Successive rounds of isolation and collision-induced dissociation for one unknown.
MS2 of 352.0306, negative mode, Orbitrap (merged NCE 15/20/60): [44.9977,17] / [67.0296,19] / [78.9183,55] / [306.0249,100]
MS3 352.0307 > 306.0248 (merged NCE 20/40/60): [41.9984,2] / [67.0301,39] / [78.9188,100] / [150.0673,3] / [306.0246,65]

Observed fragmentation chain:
C14H15BrN3O3- -(CH2O2)-> C13H13BrN3O-
{"adduct": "[M+HCOO]-", "formula": "C13H14BrN3O", "smiles": "O=C(NCCCn1ccnc1)c1cccc(Br)c1"}
